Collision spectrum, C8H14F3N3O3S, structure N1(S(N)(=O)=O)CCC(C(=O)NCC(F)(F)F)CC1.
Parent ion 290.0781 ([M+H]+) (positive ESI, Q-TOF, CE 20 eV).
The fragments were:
| m/z | rel. int. |
|---|---|
| 82.065 | 6 |
| 163.054 | 42 |
| 191.049 | 78 |
| 209.090 | 5 |
| 245.057 | 44 |
| 273.052 | 100 |
| 275.050 | 6 |
| 290.079 | 15 |
Ion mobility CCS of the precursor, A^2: 156.7
